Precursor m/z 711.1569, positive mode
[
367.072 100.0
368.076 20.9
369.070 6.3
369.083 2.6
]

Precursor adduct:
[2M+Na]+
Exact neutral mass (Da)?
344.0831
Which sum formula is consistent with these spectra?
C17H16N2O4S
Instrument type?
Bruker timsTOF Pro 2
Collision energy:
60 eV
CCS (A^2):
259.5
